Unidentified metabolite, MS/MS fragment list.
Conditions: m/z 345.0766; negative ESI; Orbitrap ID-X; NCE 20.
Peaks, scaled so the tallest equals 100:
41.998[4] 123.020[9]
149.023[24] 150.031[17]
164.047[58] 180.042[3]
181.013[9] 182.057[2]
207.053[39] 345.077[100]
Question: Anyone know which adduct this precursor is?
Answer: [M-H]-
Question: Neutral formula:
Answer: C16H15ClN4O3
Question: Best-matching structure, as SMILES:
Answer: Cc1noc2ncn(CC(=O)NCCc3ccccc3Cl)c(=O)c12
Question: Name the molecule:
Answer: N-[2-(2-CHLOROPHENYL)ETHYL]-2-{3-METHYL-4-OXO-4H,5H-[1,2]OXAZOLO[5,4-D]PYRIMIDIN-5-YL}ACETAMIDE
